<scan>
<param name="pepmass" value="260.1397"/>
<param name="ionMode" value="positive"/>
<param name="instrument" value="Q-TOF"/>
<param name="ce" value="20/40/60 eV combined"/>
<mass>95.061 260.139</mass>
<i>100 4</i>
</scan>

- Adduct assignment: [M+H]+
- Which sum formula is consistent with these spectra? C14H17N3O2
- Formula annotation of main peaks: 95.061 C5H7N2+
- Name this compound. 2-({methyl[(1-methyl-1H-pyrazol-4-yl)methyl]amino}methyl)benzoic acid
- Structure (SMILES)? c1(C(=O)O)ccccc1CN(C)Cc1cnn(C)c1
